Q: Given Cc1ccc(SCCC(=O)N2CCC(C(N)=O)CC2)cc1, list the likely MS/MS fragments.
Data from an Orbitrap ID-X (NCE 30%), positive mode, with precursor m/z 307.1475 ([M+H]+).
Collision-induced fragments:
112.075:84[C6H10NO+] 123.026:5[C7H7S+] 129.102:100[C6H13N2O+] 137.042:26[C8H9S+] 151.057:27[C9H11S+] 179.052:31[C10H11OS+] 183.113:23[C9H15N2O2+] 307.148:8[C16H23N2O2S+]
